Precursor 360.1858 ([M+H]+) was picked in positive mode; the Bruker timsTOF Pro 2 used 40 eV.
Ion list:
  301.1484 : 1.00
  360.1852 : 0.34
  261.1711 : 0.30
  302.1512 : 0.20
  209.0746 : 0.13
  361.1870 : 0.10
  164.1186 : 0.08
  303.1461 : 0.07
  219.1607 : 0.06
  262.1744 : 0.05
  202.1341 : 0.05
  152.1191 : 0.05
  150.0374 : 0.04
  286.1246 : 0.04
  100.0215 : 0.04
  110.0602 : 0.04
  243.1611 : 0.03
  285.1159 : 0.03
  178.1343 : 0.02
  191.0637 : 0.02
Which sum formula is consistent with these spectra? C18H25N5OS. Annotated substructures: amide; aniline nitrogen; pyrrolidine; thiazole; pyrimidine. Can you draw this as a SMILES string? CC(=O)NC1(c2nc(C)cs2)CCN(c2cc(C)nc(C(C)C)n2)C1.
